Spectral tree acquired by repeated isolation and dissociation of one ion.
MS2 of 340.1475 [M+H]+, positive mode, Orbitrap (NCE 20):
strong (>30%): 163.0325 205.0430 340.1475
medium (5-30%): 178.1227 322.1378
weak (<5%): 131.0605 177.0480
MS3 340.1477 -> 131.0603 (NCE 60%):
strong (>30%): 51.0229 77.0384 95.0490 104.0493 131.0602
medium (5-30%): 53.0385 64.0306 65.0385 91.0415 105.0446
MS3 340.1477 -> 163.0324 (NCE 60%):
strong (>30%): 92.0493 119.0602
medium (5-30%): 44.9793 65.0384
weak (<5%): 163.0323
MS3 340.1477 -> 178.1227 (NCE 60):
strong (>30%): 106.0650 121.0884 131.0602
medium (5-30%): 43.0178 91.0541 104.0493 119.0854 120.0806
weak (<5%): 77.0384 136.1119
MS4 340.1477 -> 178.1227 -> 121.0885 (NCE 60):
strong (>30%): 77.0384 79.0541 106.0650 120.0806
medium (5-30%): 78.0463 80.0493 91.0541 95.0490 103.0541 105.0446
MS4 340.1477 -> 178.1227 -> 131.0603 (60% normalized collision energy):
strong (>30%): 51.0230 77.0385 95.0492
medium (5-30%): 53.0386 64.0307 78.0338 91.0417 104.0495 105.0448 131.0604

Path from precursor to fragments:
C19H22N3OS+ -(C11H15NOS)-> C8H7N2+
C19H22N3OS+ -(C11H15NO)-> C8H7N2S+
C19H22N3OS+ -(C8H6N2S)-> C11H16NO+ -(C3H5O)-> C8H11N+
- Deduce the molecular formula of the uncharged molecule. C19H21N3OS
- Which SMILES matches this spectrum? Cc1cc(C)c(NC(=O)CSCc2nc3ccccc3[nH]2)c(C)c1
